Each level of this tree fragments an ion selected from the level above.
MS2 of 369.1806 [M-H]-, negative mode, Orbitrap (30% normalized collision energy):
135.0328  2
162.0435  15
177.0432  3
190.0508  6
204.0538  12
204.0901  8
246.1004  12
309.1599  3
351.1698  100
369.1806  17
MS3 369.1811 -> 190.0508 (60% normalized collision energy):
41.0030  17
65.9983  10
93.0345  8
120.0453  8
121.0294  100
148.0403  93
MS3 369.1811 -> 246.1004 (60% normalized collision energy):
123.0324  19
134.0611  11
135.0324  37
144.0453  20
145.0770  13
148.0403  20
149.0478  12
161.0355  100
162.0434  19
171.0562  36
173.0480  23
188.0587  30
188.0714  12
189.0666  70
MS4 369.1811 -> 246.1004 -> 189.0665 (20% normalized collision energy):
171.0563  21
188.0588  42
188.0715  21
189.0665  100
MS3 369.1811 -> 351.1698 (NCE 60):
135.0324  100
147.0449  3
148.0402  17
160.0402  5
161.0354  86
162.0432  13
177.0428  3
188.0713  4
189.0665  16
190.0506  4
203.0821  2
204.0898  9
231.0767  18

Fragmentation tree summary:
C21H25N2O4- -(C11H17NO)-> C10H8NO3-
C21H25N2O4- -(C8H11O)-> C13H14N2O3- -(C3H5O)-> C10H9N2O2-
C21H25N2O4- -(H2O)-> C21H23N2O3-
{"formula": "C21H26N2O4", "class": "Benzoxazines / Benzoxazinones", "smiles": "Cc1ccccc1CC(C)(C)NCC(O)c1ccc(O)c2c1OCC(=O)N2"}
